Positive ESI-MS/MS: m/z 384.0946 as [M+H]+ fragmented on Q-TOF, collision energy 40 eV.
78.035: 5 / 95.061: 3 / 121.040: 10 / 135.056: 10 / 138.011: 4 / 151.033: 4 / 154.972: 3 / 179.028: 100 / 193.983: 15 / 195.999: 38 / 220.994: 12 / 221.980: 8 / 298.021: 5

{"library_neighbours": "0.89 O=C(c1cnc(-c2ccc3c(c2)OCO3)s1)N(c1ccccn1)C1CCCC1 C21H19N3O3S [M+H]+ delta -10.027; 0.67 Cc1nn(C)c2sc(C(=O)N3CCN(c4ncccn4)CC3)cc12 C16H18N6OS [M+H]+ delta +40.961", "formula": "C20H18ClN3OS", "precursor_ion": "C20H19ClN3OS+", "rdbe": "13", "smiles": "O=C(c1cnc(-c2ccccc2Cl)s1)N(c1ccccn1)C1CCCC1"}
